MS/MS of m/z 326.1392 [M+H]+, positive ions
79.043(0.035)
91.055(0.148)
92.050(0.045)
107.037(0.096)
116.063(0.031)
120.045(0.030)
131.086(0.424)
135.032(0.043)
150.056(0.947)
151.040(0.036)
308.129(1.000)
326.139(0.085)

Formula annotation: C19H19NO4. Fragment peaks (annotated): 308.129 C19H18NO3+, 150.056 C8H8NO2+, 131.086 C10H11+. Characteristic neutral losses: H2O (water) to 308.129. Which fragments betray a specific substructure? 91.055 = benzyl/tropylium. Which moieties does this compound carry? carboxylic acid; amide; methoxy; benzene ring. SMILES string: c1ccc2c(c1)CCCC2C(=O)Nc1ccc(C(=O)O)c(OC)c1. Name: 2-methoxy-4-(1,2,3,4-tetrahydronaphthalene-1-amido)benzoic acid. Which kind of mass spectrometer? Bruker timsTOF Pro 2. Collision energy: stepped 20/40/60 eV. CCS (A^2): 292.2.
